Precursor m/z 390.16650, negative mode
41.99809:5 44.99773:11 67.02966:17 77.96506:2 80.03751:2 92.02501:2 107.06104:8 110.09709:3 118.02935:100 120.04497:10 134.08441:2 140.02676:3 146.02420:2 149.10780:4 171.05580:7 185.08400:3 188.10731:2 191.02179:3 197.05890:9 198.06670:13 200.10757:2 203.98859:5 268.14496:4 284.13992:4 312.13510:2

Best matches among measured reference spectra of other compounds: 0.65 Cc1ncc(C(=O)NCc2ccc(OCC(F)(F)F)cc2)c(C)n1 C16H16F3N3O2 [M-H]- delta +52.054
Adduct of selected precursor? [M+HCOO]-
Molecular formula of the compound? C18H23N3O4
Identify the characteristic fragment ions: 41.99809 = cyanate
Note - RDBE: 9
Write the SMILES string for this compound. CCC(CC)n1nccc1C(=O)NC(C(=O)OC)c1cccc(O)c1
Instrument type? Orbitrap ID-X
Which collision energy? NCE 60%
